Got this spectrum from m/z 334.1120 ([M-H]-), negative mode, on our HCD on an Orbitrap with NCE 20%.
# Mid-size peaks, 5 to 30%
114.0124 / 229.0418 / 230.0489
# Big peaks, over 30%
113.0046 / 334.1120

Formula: C18H17N5S
Smiles: Cc1ccccc1CNc1ccc(-c2nn3c(C)nnc3s2)cc1
